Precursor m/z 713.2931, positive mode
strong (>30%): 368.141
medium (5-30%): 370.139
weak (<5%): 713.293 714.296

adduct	[2M+Na]+
formula	C18H23N3O2S
instrument	Bruker timsTOF Pro 2
collision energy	20/40/60 eV combined
ccs	263.3
